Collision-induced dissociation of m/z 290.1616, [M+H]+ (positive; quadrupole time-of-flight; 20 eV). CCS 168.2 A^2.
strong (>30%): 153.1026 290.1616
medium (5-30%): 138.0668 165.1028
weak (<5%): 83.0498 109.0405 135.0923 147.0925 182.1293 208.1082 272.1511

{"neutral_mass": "289.1539", "precursor_ion": "C14H20N5O2+", "fragments": "165.1028 C9H13N2O+, 153.1026 C8H13N2O+, 138.0668 C6H8N3O+, 109.0405 C5H5N2O+", "formula": "C14H19N5O2", "rdbe": "8", "groups": "amide; imidazole", "smiles": "Cc1nc(C(=O)NCC2CCOC2c2nccn2C)c[nH]1"}
